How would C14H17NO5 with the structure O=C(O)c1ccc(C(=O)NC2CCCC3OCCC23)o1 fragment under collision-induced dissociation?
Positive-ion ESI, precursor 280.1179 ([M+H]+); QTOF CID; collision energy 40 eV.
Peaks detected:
139.003:100[C6H3O4+] 79.055:73[C6H7+] 156.030:40[C6H6NO4+] 91.055:37[C7H7+] 107.086:37[C8H11+] 81.070:20[C6H9+] 77.039:16[C6H5+] 138.019:14[C6H4NO3+] 95.013:13[C5H3O2+] 105.070:12[C8H9+] 125.096:11[C8H13O+] 95.086:5[C7H11+]
